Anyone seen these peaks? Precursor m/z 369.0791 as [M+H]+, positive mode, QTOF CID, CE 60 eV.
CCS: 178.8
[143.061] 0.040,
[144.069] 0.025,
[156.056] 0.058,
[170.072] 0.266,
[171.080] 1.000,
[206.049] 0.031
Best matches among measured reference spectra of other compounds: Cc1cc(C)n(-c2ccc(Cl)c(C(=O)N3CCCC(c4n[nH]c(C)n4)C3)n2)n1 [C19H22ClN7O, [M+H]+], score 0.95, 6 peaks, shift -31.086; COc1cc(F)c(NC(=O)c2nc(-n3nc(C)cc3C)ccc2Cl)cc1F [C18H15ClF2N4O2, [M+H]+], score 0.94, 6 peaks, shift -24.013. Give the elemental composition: C15H17ClN4O3S. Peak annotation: 206.049 C10H9ClN3+; 170.072 C10H8N3+; 156.056 C9H6N3+. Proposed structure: Cc1cc(C)n(-c2ccc(Cl)c(C(=O)NC3CCS(=O)(=O)C3)n2)n1.
